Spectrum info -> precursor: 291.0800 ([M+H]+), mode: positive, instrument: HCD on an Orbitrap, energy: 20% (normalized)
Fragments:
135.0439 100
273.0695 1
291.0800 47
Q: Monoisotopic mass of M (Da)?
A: 290.0725
Q: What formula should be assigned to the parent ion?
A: C14H15N2O3S+
Q: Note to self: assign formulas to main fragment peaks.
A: 135.0439 C8H7O2+
Q: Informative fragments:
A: 135.0439 = methylenedioxybenzyl or methoxybenzoyl
Q: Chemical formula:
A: C14H14N2O3S
Q: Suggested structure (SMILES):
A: COc1ccccc1C(=O)Nc1nc2c(s1)COCC2
